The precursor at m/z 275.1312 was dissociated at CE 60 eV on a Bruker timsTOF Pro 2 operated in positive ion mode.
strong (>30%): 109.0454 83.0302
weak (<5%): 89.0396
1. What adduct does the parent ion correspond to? [M+H]+
2. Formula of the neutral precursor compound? C14H15FN4O
3. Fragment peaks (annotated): 109.0454 C7H6F+
4. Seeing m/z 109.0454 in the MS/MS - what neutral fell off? C7H10N4O
5. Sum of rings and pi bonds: 9
6. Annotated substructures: amide; benzene ring; aryl fluoride
7. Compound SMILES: O=C(Cn1ccnn1)N(Cc1ccc(F)cc1)C1CC1
